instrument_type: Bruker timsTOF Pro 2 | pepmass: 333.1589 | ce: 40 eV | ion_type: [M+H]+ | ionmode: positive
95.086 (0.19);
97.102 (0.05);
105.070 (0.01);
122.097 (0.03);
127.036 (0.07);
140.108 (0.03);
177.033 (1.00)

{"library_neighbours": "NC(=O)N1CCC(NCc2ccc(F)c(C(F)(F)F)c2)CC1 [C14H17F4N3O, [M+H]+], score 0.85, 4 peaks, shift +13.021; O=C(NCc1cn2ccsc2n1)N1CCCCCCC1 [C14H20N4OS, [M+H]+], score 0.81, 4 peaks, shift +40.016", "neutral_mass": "332.1512", "formula": "C16H20F4N2O", "smiles": "NC(=O)C1CCC(CNCc2ccc(F)c(C(F)(F)F)c2)CC1"}
